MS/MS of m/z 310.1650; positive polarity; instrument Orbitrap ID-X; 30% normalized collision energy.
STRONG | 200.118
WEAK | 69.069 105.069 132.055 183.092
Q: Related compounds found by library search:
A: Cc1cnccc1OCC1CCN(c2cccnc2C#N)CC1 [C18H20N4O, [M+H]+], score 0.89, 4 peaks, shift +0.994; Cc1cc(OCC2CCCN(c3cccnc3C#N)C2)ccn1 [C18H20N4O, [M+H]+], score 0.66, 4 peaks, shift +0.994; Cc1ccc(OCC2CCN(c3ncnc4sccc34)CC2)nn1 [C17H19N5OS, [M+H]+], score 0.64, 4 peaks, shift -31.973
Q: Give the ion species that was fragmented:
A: [M+H]+
Q: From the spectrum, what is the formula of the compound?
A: C17H19N5O
Q: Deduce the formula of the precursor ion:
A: C17H20N5O+
Q: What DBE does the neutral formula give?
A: 11
Q: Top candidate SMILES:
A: Cc1ccc(OCC2CCN(c3ncccc3C#N)CC2)nn1
